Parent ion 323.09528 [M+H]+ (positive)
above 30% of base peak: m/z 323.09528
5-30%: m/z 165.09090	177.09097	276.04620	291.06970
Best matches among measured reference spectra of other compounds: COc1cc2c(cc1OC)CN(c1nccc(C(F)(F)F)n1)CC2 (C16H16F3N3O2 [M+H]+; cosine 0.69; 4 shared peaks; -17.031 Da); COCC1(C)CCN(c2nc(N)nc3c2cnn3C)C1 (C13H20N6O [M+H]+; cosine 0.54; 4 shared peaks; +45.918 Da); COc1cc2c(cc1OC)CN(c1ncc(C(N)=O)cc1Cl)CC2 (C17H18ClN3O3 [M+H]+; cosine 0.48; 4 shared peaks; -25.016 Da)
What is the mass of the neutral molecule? 322.0884
Formula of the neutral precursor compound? C16H16ClFN2O2
Which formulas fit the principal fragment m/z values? 291.06970 C15H13ClFN2O+; 276.04620 C14H10ClFN2O+; 177.09097 C11H13O2+; 165.09090 C10H13O2+
Which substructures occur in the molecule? methoxy, benzene ring, pyridine, aryl fluoride, aryl chloride
Can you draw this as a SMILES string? COc1cc2c(cc1OC)CN(c1ncc(Cl)cc1F)CC2
Instrument: Orbitrap ID-X
Collision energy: NCE 20%
